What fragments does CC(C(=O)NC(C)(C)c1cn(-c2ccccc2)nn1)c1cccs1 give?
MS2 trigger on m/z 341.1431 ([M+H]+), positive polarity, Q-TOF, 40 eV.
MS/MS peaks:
[77.039 <38> [C6H5+]  91.055 <3>  104.050 <100>  111.027 <7> [C6H7S+]  115.055 <6>  117.058 <5>  118.065 <3>  130.066 <6>  142.066 <4>  143.073 <84>  156.082 <4>  157.089 <11>  158.097 <63>  186.103 <6> [C11H12N3+]]
CCS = 184.0
